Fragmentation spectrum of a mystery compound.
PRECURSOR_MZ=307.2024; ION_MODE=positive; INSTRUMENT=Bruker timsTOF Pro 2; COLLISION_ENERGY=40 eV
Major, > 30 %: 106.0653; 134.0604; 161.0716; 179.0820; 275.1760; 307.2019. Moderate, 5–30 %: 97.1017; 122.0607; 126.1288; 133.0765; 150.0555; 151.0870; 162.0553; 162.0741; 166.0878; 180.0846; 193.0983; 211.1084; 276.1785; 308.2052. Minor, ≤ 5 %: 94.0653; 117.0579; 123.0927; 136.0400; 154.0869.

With [M+H]+ as the ion type, we get M = 307.2024 - 1.0073 = 306.1951.
There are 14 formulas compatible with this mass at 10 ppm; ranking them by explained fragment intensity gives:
C17H26N2O3 +2.6 ppm, 93%
C10H26N8OS +0.3 ppm, 50%
C12H27ClN6O +5.3 ppm, 48%
Formula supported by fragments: C17H26N2O3, +2.6 ppm, RDBE 6.
Assign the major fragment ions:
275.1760 C16H23N2O2+, loss of methanol (CH4O)
211.1084 C10H15N2O3+, loss of C7H12
179.0820 C9H11N2O2+, loss of C8H16O
161.0716 C9H9N2O+, loss of C8H18O2
151.0870 C8H11N2O+, loss of C9H16O2
150.0555 C8H8NO2+, loss of C9H19NO
134.0604 C8H8NO+, loss of C9H19NO2
133.0765 C8H9N2+, loss of C9H18O3
106.0653 C7H8N+, loss of C10H19NO3
Cleavage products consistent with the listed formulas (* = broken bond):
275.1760 *C(=O)c1ncoc1C1CCN(CC2CCCCC2)CC1
211.1084 *N1CCC(c2ocnc2C(=O)OC)CC1
179.0820 *C(=O)c1ncoc1C1CCN(*)CC1
161.0716 *CN1CCC(c2ocnc2*)CC1
Structure: COC(=O)c1ncoc1C1CCN(CC2CCCCC2)CC1 (C17H26N2O3).
